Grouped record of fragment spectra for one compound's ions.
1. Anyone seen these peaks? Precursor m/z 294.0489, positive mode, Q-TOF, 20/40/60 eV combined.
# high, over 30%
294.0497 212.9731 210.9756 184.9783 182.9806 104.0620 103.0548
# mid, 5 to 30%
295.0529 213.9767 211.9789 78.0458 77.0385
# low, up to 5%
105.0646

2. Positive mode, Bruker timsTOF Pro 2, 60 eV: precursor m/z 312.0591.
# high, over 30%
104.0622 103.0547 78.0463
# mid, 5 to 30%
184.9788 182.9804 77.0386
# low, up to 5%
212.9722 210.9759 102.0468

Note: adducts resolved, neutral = 311.0522 from 294.0489 as [M+H-H2O]+; 311.0518 from 312.0591 as [M+H]+.
Formula	C14H18BrNO2
Fragments	from the [M+H]+ precursor, 182.9804 C8H8Br+, 104.0622 C8H8+, 103.0547 C8H7+, 102.0468 C8H6+, 77.0386 C6H5+
Smiles	Cc1cc(C(=O)NCC2(O)CCC2)c(C)cc1Br
